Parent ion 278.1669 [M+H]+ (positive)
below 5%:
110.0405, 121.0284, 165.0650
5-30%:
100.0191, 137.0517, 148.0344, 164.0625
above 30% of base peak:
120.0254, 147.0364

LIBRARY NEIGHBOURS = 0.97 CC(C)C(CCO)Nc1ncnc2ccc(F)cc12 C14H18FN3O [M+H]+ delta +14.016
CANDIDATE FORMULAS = C17H24ClN (-0.4 ppm), C12H21F2N3O2 (-2.0 ppm), C15H20FN3O (+2.1 ppm), C18H19N3 (+6.2 ppm), C8H17F2N9 (+7.7 ppm); 10 CHNOPSFCl formulas within 10 ppm
FORMULA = C15H20FN3O
SMILES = CC(CO)CC(CC)Nc1ncnc2ccc(F)cc12
INSTRUMENT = Bruker timsTOF Pro 2
COLLISION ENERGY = 60 eV
CCS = 164.1
